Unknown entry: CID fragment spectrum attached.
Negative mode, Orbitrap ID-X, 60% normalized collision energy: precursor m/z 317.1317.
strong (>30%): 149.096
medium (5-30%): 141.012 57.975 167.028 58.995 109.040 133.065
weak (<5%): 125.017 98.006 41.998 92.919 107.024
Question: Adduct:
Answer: [M-H]-
Question: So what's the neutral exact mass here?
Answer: 318.1402
Question: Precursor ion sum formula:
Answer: C17H21N2O2S-
Question: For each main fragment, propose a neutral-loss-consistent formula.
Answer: 167.028 C7H7N2OS-, 149.096 C10H13O-, 141.012 C5H5N2OS-, 109.040 C5H5N2O-, 58.995 C2H3S-
Question: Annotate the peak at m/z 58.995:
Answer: C2H3S-
Question: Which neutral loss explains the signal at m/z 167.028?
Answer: C10H14O
Question: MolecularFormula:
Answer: C17H22N2O2S
Question: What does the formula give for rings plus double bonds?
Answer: 8
Question: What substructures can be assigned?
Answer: thioether, benzene ring, pyrimidine
Question: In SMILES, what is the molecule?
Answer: Cc1cc(=O)nc(SCCOc2ccc(C(C)(C)C)cc2)[nH]1
